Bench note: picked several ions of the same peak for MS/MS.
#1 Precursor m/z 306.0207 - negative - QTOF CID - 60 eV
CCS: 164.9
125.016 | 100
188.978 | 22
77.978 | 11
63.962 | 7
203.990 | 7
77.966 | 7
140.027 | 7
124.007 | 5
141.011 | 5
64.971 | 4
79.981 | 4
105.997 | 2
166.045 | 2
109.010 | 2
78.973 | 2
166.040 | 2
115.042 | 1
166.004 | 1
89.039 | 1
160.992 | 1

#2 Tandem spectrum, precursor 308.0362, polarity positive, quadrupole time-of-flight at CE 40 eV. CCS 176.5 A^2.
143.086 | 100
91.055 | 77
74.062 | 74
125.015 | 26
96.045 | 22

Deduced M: 307.0280 from 306.0207 as [M-H]-; 307.0289 from 308.0362 as [M+H]+.
1. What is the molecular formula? C11H14ClNO5S
2. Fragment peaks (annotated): from the [M-H]- precursor, 203.990 C7H7ClNO2S-, 188.978 C7H6ClO2S-, 125.016 C7H6Cl-, 77.966 NO2S-, 63.962 O2S-
3. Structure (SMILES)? COCC(NS(=O)(=O)c1ccc(Cl)c(C)c1)C(=O)O
